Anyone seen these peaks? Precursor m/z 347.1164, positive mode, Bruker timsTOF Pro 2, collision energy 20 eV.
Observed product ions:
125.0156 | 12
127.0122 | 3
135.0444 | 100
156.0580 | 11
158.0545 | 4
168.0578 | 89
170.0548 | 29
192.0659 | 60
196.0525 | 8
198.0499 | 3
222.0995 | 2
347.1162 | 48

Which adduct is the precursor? [M+H]+
Determine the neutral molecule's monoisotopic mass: 346.1084
Give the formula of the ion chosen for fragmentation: C18H20ClN2O3+
Write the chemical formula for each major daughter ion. 192.0659 C10H10NO3+, 168.0578 C9H11ClN+, 135.0444 C8H7O2+
Fragment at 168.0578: C9H11ClN+
What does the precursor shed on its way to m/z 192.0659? C8H10ClN
Diagnostic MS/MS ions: 135.0444 = methylenedioxybenzyl or methoxybenzoyl, 125.0156 = chlorobenzyl
Provide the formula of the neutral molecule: C18H19ClN2O3
What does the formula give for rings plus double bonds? 10
List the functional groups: amide, imide, methoxy, tertiary amine, benzene ring, aryl chloride
Proposed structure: COc1ccc(C(=O)NC(=O)CN(C)Cc2ccccc2Cl)cc1
